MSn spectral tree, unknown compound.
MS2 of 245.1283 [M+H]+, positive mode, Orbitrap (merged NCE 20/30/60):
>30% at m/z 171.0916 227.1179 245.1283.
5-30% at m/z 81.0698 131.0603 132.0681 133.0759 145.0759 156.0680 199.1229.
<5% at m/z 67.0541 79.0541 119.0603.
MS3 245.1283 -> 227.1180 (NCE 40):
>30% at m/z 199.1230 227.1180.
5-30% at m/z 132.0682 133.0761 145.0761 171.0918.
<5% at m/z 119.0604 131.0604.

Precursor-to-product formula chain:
C14H17N2O2+ -(H2O)-> C14H15N2O+
1. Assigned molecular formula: C14H16N2O2
2. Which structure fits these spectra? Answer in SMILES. O=C(O)C1CCCCC1c1nc2ccccc2[nH]1
